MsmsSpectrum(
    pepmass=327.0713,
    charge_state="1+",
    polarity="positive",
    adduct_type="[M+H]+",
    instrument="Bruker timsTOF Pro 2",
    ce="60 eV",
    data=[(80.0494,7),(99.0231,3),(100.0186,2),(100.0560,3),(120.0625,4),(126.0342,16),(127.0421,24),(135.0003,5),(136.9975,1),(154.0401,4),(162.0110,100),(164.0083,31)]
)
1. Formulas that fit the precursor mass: C10H16ClF5N2S (-0.8 ppm), C15H13ClF2N2O2 (+2.0 ppm), C9H16FN4O4PS (+8.1 ppm), C8H18ClF3N4S2 (+8.2 ppm), C13H15N2O6P (-8.4 ppm); 93 CHNOPSFCl formulas within 10 ppm
2. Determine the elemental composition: C15H13ClF2N2O2
3. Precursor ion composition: C15H14ClF2N2O2+
4. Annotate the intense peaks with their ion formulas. 162.0110 C9H5ClN+, 126.0342 C9H4N+, 120.0625 C5H8F2N+, 100.0560 C5H7FN+
5. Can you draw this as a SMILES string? O=C(c1ccc2ccc(Cl)cc2n1)N1CC(F)(F)CC1CO
